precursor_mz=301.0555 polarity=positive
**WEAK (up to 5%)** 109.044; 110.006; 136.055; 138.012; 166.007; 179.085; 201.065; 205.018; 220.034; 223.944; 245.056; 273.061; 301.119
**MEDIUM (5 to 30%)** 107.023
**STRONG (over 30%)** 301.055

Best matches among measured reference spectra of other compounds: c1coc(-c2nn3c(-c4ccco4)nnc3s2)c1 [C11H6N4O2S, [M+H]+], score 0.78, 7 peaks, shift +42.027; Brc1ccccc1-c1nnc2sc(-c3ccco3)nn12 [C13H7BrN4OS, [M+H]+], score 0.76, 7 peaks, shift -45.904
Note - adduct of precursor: [M+H]+
Candidate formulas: C14H9FN4OS (+0.4 ppm), C9H13FO10 (-3.5 ppm), C12H16Cl2F2O2 (-4.4 ppm); 30 CHNOPSFCl formulas within 5 ppm
Which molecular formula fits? C14H9FN4OS
What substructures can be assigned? benzene ring, furan, aryl fluoride
Structure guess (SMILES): Fc1ccc(Cc2nnc3sc(-c4ccco4)nn23)cc1
MS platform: Orbitrap ID-X
Energy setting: NCE 20
